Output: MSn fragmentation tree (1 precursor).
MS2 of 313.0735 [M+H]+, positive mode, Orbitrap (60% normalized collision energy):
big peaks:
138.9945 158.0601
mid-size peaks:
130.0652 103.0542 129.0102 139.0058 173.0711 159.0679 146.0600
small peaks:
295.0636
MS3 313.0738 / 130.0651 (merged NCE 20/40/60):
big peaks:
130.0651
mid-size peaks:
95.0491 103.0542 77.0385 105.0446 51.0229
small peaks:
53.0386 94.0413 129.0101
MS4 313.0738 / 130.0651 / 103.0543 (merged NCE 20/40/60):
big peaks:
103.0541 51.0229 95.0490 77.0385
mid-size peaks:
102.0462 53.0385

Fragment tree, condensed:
C17H14ClN2O2+, minus C8H6ClNO2 gives C9H8N+, minus CHN gives C8H7+
formula: C17H13ClN2O2
smiles: O=C(NCc1cncc(-c2ccco2)c1)c1cccc(Cl)c1
